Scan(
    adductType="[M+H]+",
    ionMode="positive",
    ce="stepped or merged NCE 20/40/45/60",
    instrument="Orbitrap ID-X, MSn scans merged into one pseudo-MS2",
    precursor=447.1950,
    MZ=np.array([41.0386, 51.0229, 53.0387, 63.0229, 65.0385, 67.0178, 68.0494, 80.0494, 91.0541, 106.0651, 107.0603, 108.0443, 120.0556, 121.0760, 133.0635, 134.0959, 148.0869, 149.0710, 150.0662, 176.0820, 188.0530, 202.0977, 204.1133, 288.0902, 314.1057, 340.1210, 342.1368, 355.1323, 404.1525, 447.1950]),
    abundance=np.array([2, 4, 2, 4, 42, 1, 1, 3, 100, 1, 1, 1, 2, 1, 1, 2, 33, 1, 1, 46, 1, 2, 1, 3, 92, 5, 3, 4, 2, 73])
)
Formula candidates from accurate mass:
C15H32ClFN6O4S (-0.2 ppm), C26H27ClN4O (+0.9 ppm), C21H32FO7P (+1.7 ppm), C13H31FN8O4S2 (-3.7 ppm), C27H22N6O (+5.0 ppm); 93 CHNOPSFCl formulas within 5 ppm
Identify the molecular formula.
C26H27ClN4O
Which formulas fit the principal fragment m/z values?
314.1057 C17H17ClN3O+; 176.0820 C9H10N3O+; 148.0869 C8H10N3+; 91.0541 C7H7+; 65.0385 C5H5+
The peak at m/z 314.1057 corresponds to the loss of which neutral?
C9H11N
Groups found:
ketone, tertiary amine, benzene ring, piperazine, pyrimidine, aryl chloride
Can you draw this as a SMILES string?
Cc1nc(N2CCN(Cc3ccccc3)CC2)nc2c1C(=O)CC(c1ccc(Cl)cc1)C2
